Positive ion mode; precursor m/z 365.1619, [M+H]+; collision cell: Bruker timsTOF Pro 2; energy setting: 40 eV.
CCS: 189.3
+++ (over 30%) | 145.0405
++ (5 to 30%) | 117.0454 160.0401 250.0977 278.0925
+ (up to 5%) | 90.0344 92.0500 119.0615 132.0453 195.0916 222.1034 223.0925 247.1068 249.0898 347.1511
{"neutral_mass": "364.1535", "formula": "C20H20N4O3", "groups": "amide; benzene ring; pyridine; morpholine; imidazole", "smiles": "C1CN(C(=O)c2cc(NC(=O)c3ncc4ccccn34)ccc2C)CCO1"}
